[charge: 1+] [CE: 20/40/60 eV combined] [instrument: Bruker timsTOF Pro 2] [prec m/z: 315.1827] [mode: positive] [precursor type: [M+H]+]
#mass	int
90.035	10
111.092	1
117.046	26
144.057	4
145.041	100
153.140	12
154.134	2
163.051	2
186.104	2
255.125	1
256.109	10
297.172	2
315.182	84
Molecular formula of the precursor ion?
C17H23N4O2+
Assigned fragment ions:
256.109 C14H14N3O2+, 153.140 C9H17N2+, 145.041 C8H5N2O+, 144.057 C8H6N3+, 117.046 C7H5N2+, 90.035 C6H4N+
What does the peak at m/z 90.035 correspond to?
C6H4N+
Predicted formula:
C17H22N4O2
Structural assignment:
CCCNC(=O)C1CCCN(C(=O)c2cn3ccccc3n2)C1
